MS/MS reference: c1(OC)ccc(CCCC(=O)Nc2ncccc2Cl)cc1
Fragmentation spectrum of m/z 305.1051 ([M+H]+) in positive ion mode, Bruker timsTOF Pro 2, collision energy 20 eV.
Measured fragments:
129.0219[100]|159.0810[3]|177.0916[25]|287.0951[5]|305.1056[68]
CCS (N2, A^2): 158.1
